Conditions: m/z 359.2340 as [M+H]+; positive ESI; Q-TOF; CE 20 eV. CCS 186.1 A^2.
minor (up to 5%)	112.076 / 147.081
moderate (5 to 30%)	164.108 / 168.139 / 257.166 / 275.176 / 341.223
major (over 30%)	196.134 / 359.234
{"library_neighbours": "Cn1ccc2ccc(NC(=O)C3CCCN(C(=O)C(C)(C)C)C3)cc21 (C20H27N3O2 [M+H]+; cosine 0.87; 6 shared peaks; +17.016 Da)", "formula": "C21H30N2O3", "smiles": "COc1cccc(C2(NC(=O)C3CCCN(C(=O)C(C)(C)C)C3)CC2)c1"}
